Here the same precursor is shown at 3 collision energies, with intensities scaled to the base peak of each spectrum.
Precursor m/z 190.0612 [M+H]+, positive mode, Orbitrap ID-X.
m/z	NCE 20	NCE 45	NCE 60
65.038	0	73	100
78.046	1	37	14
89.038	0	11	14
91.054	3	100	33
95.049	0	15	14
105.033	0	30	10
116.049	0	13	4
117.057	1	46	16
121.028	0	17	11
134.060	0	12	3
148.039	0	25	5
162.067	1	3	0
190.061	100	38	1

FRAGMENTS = 121.028 C7H5O2+; 105.033 C7H5O+; 95.049 C6H7O+; 89.038 C7H5+; 78.046 C6H6+
FORMULA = C9H7N3O2
SMILES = O=C(O)c1cccc(-n2ccnn2)c1
NAME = 3-(1H-1,2,3-triazol-1-yl)benzoic acid
